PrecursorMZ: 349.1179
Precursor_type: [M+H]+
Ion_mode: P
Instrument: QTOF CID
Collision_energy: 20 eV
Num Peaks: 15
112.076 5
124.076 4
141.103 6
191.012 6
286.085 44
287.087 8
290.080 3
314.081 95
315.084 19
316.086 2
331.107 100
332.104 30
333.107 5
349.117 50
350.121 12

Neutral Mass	348.1097
Precursor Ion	C15H17F4N2O3+
Fragments	331.107 C15H15F4N2O2+, 314.081 C15H12F4NO2+, 286.085 C14H12F4NO+, 191.012 C8H3F4O+, 141.103 C7H13N2O+, 112.076 C6H10NO+
Neutral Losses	H2O (water) to 331.107
Formula	C15H16F4N2O3
Rdbe	7
Groups	amide; alcohol; benzene ring; piperidine; trifluoromethyl; aryl fluoride
Smiles	NC(=O)CC1(O)CCCN(C(=O)c2cc(F)cc(C(F)(F)F)c2)C1
